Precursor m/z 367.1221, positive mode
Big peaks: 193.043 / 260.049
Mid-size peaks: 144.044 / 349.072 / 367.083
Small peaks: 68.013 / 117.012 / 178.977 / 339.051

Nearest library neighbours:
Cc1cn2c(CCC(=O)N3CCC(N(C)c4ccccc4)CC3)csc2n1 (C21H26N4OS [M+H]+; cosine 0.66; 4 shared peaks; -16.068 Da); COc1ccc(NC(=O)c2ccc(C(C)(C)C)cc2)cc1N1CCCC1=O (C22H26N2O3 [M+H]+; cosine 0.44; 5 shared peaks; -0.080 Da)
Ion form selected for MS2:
[M+H]+
neutral_monoisotopic_mass:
366.1150
What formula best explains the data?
C19H18N4O2S
What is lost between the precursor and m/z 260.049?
C7H9N
Present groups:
amide, thioether, benzene ring, pyrimidine
Connectivity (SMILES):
Cc1ccc(NC(=O)CSc2nc(=O)cc(N)n2-c2ccccc2)cc1
What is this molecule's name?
2-[(6-amino-4-oxo-1-phenyl-1,4-dihydro-2-pyrimidinyl)thio]-N-(4-methylphenyl)acetamide
Instrument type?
Orbitrap ID-X
CE:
NCE 30
